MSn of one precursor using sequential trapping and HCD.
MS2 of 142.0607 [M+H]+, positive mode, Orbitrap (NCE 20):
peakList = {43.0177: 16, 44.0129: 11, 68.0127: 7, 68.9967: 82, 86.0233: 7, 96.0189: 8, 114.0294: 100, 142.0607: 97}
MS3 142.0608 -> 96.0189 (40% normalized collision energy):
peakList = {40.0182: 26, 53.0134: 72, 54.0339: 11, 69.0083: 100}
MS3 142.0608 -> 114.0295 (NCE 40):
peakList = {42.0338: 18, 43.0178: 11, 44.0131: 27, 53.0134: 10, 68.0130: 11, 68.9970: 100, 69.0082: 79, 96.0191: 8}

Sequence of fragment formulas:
C5H8N3O2+ -(C2H6O)-> C3H2N3O+
C5H8N3O2+ -(C2H4)-> C3H4N3O2+
Question: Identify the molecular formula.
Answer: C5H7N3O2
Question: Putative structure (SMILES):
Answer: CCn1nncc1C(=O)O
Question: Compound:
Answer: 1-ETHYL-1H-1,2,3-TRIAZOLE-5-CARBOXYLIC ACID
